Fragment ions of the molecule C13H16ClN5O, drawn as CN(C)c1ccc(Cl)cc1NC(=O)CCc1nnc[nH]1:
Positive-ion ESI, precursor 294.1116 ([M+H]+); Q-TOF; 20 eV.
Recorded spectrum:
low abundance (below 5%): 156.0455 / 261.0783. less abundant (5-30%): 96.0564 / 276.1020. abundant (above 30% of base peak): 124.0513 / 171.0693 / 294.1121.
Collision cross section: 166.0
